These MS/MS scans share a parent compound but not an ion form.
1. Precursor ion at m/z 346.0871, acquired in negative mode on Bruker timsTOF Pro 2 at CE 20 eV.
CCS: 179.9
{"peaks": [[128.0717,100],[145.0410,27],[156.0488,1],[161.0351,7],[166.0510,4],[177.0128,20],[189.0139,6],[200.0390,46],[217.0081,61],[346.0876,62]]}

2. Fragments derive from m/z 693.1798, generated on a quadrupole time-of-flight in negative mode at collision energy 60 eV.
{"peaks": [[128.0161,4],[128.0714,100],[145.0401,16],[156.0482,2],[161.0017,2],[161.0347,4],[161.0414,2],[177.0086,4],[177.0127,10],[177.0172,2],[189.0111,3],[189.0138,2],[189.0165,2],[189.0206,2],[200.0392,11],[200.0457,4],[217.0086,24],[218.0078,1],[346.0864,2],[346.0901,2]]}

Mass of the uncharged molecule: 347.0944 from 346.0871 as [M-H]-; 347.0935 from 693.1798 as [2M-H]-.
What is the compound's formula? C16H17N3O4S. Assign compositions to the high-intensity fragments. from the [M-H]- precursor, 217.0081 C10H5N2O2S-, 200.0390 C8H10NO3S-, 177.0128 C8H5N2OS-, 145.0410 C8H5N2O-, 128.0717 C6H10NO2-. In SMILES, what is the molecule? O=C(O)C1CCN(C(=O)CSc2nnc(-c3ccccc3)o2)CC1.
